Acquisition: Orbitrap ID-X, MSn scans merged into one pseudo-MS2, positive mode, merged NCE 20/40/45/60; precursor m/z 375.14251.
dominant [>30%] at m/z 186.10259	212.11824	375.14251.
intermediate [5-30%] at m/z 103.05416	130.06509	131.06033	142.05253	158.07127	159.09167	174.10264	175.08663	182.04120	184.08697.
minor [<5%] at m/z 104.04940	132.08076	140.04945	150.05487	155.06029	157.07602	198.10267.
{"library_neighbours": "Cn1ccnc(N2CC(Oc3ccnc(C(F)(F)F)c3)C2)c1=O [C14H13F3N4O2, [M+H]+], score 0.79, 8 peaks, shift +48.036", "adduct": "[M+H]+", "neutral_mass": "374.1354", "formula": "C19H17F3N4O", "fragments": "212.11824 C13H14N3+; 186.10259 C11H12N3+; 184.08697 C11H10N3+; 182.04120 C9H6F2NO+; 174.10264 C10H12N3+; 158.07127 C9H8N3+; 142.05253 C9H6N2+; 130.06509 C9H8N+", "smiles": "c12cc(C#N)c(N3CC(Oc4ccnc(C(F)(F)F)c4)C3)nc1CCCC2"}
